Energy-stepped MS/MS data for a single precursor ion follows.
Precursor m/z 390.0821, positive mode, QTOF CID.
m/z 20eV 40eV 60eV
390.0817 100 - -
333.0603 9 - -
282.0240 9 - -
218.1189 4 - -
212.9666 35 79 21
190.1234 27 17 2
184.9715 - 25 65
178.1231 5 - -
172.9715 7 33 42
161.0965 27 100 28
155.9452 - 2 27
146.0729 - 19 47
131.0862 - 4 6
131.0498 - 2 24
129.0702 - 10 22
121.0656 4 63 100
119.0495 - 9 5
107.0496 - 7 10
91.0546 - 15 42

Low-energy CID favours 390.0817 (C18H21BrN3O2+), whereas high-energy CID favours 121.0656 (C8H9O+).
Ionization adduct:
[M+H]+
Write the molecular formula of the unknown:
C18H20BrN3O2
Q: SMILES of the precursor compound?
c1cc(OC)ccc1C1CCCN1CC(=O)Nc1ccc(Br)cn1
